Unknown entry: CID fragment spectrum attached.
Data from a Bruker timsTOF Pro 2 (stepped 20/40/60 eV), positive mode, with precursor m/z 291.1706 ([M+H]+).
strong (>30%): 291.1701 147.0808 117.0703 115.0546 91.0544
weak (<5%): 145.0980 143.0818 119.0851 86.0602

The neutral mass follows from [M+H]+ as 291.1706 - 1.0073 = 290.1633 Da.
Candidates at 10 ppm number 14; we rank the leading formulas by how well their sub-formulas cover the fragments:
C16H22N2O3 +1.0 ppm, 100%
C14H19FN6 -7.6 ppm, 66%
C9H19FN8O2 +6.3 ppm, 46%
Discriminating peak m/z 143.0818: C16H22N2O3 explains as C6H11N2O2+; C14H19FN6 has no candidate.
Best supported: C16H22N2O3, mass error +1.0 ppm, RDBE 7.
So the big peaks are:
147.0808 C10H11O+, loss of C6H12N2O2
117.0703 C9H9+, loss of C7H14N2O3
115.0546 C9H7+, loss of C7H16N2O3
91.0544 C7H7+, loss of C9H16N2O3; benzyl/tropylium
86.0602 C4H8NO+, loss of C12H15NO2
Each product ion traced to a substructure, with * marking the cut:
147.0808 *Cc1cccc2c1CCOC2
Candidate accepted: CNC(=O)C1CN(Cc2cccc3c2CCOC3)CCO1, C16H22N2O3.
